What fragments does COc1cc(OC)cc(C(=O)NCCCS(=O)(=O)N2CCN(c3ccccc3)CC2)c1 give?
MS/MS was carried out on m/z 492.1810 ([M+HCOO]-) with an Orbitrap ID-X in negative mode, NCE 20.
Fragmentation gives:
strong (>30%): 44.9981 225.0703 [C10H13N2O2S-] 284.0597 [C12H14NO5S-] 446.1752 [C22H28N3O5S-]
medium (5-30%): 180.0667 [C9H10NO3-]
weak (<5%): 236.0928
